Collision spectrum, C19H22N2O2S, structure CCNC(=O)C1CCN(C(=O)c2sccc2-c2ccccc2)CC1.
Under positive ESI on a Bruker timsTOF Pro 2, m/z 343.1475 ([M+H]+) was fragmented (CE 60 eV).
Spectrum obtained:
High (> 30 %): [115.0551]
Mid (5–30 %): [159.0271 [C10H7S+] / 187.0220 [C11H7OS+]]
